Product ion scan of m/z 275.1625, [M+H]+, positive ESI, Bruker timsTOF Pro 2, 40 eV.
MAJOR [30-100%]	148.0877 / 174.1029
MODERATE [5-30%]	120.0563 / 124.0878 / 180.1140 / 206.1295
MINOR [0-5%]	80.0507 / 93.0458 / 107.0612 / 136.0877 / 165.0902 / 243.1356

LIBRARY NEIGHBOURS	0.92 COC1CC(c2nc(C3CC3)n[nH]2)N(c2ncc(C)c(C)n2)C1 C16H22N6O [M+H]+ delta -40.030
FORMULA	C13H18N6O
SMILES	COC1CC(c2ncn[nH]2)N(c2ncc(C)c(C)n2)C1
NAME	2-[(2S,4R)-4-methoxy-2-(1H-1,2,4-triazol-5-yl)pyrrolidin-1-yl]-4,5-dimethylpyrimidine
